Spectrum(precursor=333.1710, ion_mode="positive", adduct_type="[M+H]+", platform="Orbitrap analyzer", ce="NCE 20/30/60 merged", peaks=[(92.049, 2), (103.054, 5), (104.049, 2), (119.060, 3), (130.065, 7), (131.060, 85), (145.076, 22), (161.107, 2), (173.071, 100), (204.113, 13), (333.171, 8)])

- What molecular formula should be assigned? C20H20N4O
- Which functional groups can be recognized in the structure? amide; nitrile; benzene ring; pyrazole
- Which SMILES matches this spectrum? CC(c1cccc(C#N)c1)N(C)C(=O)CCc1[nH]nc2ccccc12
- Name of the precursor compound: N-[1-(3-cyanophenyl)ethyl]-3-(1H-indazol-3-yl)-N-methylpropanamide
